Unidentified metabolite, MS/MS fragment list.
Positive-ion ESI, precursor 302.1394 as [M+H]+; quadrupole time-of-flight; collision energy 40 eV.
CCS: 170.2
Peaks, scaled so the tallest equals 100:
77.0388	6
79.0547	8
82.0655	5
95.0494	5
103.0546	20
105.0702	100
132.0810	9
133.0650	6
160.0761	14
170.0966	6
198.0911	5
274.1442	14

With [M+H]+ as the ion type, we get M = 302.1394 - 1.0073 = 301.1321.
10 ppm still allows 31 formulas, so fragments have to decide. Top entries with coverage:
C10H19N7O2S +0.1 ppm, 97%
C17H19NO4 +2.4 ppm, 100%
C15H21F2NOS +3.1 ppm, 94%
C11H20N5O3P +5.8 ppm, 100%
Tie-break: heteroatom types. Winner C17H19NO4 (+2.4 ppm, RDBE 9); runner-up C11H20N5O3P needs more element kinds.
Major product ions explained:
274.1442 C16H20NO3+, loss of carbon monoxide (CO)
160.0761 C10H10NO+, loss of C7H10O3
132.0810 C9H10N+, loss of C8H10O4
105.0702 C8H9+, loss of C9H11NO4
103.0546 C8H7+, loss of C9H13NO4
Cleavage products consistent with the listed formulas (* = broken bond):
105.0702 *C1Cc2ccccc21
103.0546 *C1Cc2ccccc21
Our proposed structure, OC(=O)C12CCOCC1CN(C(=O)C1Cc3ccccc31)C2, matches the formula C17H19NO4.
